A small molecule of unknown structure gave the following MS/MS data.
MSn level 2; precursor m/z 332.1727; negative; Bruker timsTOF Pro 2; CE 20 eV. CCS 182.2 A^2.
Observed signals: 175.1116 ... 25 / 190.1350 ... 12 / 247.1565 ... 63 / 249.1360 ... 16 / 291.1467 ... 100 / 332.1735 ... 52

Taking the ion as [M-H]-, the neutral mass is 332.1727 + 1.0073 = 333.1800 Da.
Accurate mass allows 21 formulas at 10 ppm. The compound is C16H23N5O3 (-0.3 ppm, 8 rings plus double bonds).
Given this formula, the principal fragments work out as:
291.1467 C14H19N4O3-, loss of acetonitrile (C2H3N)
249.1360 C12H17N4O2-, loss of C4H5NO
190.1350 C11H16N3-, loss of C5H6N2O3
Proposed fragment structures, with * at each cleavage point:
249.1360 *C(=O)NC1CCCCC1Cc1nn(C)c(=O)n1C
Annotation: Cc1nocc1C(=O)NC1CCCCC1Cc1nn(C)c(=O)n1C, C16H23N5O3
